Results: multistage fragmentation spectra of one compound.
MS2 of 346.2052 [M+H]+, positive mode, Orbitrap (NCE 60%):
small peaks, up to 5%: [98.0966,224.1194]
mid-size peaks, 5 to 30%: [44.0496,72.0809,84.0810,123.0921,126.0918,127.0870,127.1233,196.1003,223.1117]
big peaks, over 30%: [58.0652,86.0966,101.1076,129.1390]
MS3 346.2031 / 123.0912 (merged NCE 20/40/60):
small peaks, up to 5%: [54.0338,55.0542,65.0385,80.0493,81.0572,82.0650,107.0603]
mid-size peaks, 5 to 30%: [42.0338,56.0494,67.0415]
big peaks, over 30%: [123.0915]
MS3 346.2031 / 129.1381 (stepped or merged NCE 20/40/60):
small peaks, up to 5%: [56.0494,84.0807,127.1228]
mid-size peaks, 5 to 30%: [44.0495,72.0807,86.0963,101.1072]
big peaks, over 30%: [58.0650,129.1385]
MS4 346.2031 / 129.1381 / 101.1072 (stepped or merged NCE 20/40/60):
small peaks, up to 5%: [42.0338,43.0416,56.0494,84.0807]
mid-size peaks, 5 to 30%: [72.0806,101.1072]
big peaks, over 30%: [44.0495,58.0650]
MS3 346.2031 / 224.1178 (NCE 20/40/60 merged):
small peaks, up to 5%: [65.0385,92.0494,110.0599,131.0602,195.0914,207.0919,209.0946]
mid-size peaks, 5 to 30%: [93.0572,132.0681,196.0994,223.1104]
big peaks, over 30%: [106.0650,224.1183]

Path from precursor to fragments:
C18H25FN5O+, minus C11H14FN3O gives C7H11N2+
C18H25FN5O+, minus C11H8FN3O gives C7H17N2+, minus C2H4 gives C5H13N2+
FORMULA: C18H24FN5O
SMILES: CCN1CCCN(C(=O)Nc2cnn(-c3ccccc3F)c2C)CC1
